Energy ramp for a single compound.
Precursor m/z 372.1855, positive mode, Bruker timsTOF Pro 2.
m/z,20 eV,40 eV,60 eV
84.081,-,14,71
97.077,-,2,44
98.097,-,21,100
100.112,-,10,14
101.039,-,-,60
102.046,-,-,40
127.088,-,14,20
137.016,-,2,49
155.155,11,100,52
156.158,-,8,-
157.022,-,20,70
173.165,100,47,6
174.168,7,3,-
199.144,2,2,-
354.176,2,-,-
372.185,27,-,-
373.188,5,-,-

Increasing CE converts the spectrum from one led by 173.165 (C9H21N2O+) to one led by 98.097 (C6H12N+).
{"adduct": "[M+H]+", "fragments": "173.165 C9H21N2O+, 157.022 C8H7ClF+, 155.155 C9H19N2+, 137.016 C8H6Cl+, 127.088 C6H11N2O+, 100.112 C6H14N+, 98.097 C6H12N+, 97.077 C5H9N2+", "formula": "C18H27ClFN3O2", "name": "N-[1-(2-chloro-6-fluorophenyl)ethyl]-4-(2-hydroxy-2-methylpropyl)-3-methylpiperazine-1-carboxamide", "smiles": "Fc1cccc(Cl)c1C(C)NC(=O)N1CCN(CC(C)(C)O)C(C)C1"}
